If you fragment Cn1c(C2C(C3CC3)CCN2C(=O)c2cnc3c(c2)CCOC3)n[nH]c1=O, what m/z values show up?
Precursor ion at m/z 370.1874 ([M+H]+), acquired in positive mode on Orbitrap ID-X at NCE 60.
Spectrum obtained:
77.039 / 0.023; 79.054 / 0.065; 95.049 / 0.106; 104.049 / 0.159; 112.050 / 0.040; 122.060 / 0.079; 134.060 / 0.112; 152.070 / 0.915; 162.055 / 1.000
